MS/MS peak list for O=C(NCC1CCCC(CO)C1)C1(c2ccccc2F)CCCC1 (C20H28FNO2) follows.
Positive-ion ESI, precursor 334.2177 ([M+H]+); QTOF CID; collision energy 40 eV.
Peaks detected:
**+++, over 30%** 109.045 [C7H6F+] 163.092 [C11H12F+]
**++, 5 to 30%** 67.055 [C5H7+]
**+, up to 5%** 109.101 [C8H13+] 208.114 [C12H15FNO+]
CCS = 179.4
